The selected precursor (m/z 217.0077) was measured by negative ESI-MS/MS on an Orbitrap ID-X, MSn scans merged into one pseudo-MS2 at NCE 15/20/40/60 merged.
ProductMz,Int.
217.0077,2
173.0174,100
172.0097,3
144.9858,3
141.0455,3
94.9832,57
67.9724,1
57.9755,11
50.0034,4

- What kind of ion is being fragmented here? [M-H]-
- Neutral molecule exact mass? 218.0150
- Formulas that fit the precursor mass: C10H6N2O2S (-0.1 ppm), C8H8FO4P (+2.5 ppm), C5H9F2O5P (-2.7 ppm); 11 CHNOPSFCl formulas within 5 ppm
- Top-ranked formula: C10H6N2O2S
- Which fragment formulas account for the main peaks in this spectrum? 173.0174 C9H5N2S-, 172.0097 C9H4N2S-
- Top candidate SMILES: O=C(O)c1cc2c(nc3ccccn32)s1
